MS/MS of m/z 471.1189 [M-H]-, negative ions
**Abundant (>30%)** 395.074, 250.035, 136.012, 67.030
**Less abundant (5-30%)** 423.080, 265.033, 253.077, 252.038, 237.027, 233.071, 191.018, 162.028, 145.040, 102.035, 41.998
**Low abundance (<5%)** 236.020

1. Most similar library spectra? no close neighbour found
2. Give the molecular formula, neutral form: C22H16F4N6O2
3. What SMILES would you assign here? O=C(c1cc(Cc2n[nH]c(=O)c3ccccc23)ccc1F)N1CCn2nc(C(F)(F)F)nc2C1
4. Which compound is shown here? Fluzoparib
5. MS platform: Orbitrap ID-X
6. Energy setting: NCE 60%
